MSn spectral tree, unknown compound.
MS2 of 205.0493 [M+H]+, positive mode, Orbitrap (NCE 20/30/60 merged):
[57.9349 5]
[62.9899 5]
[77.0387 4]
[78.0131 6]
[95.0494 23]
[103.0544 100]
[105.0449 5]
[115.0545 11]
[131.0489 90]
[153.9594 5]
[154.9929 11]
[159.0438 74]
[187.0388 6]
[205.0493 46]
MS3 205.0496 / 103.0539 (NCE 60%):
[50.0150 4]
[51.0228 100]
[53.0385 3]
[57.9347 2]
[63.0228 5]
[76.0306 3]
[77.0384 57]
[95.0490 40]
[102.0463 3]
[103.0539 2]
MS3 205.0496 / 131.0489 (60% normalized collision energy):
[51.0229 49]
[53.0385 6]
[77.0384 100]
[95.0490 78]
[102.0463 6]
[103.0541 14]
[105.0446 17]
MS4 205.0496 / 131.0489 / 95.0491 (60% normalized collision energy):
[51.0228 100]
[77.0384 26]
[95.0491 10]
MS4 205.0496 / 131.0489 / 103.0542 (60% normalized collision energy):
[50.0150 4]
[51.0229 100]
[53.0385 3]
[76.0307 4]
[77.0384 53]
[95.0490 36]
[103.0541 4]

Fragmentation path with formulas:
C11H9O4+, minus C3H2O4 gives C8H7+
C11H9O4+, minus C2H2O3 gives C9H7O+, minus C3 gives C6H7O+
C11H9O4+, minus C2H2O3 gives C9H7O+, minus CO gives C8H7+
Based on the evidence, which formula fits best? C11H8O4
Elucidated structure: C(=O)(O)c1oc(=O)c2ccccc2c1C
